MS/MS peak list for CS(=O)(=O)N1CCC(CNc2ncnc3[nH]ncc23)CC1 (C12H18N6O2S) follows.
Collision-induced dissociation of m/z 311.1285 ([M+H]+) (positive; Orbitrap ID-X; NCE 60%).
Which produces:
INTENSE (> 30 %):
69.0695 [C5H9+],96.0804 [C6H10N+],98.0960 [C6H12N+],136.0614 [C5H6N5+],176.0737 [C7H14NO2S+]
MODERATE (5–30 %):
41.0384 [C3H5+],44.0493 [C2H6N+],56.0492 [C3H6N+],68.0491 [C4H6N+],69.0569 [C4H7N+],82.0648 [C5H8N+],97.0882 [C6H11N+],108.0110 [C2H6NO2S+],120.0426 [C5H4N4+],121.0505 [C5H5N4+],122.0267 [C3H8NO2S+],148.0613 [C6H6N5+],149.0692 [C6H7N5+],176.0926 [C8H10N5+],188.0928 [C9H10N5+]
